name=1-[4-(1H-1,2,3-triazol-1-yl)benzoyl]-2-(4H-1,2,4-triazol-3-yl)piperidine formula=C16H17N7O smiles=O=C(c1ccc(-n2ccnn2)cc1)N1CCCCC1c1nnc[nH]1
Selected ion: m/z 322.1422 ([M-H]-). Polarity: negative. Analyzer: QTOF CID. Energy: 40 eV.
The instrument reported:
[81.0336] 0.073 | [107.0494] 0.096 | [115.0424] 0.024 | [116.0505] 0.188 | [118.0410] 0.328 | [122.0720] 0.059 | [132.0570] 0.063 | [134.0726] 1.000 | [149.0830] 0.023 | [151.0990] 0.271 | [159.0565] 0.216 | [171.0560] 0.035 | [177.0782] 0.052 | [187.0631] 0.042 | [294.1372] 0.022
Ion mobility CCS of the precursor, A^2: 181.1
